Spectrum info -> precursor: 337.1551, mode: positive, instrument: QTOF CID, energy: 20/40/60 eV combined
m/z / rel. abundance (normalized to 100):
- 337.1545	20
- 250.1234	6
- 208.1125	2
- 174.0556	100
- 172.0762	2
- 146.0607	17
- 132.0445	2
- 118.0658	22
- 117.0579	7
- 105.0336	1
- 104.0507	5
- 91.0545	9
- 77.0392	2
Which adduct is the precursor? [M+H]+
Which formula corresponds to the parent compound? C20H20N2O3
Structure, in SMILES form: c1c(C(=O)N2CCOC(c3ccccc3)C2)ccc2c1CCC(=O)N2
Common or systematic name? 6-(2-phenylmorpholine-4-carbonyl)-1,2,3,4-tetrahydroquinolin-2-one
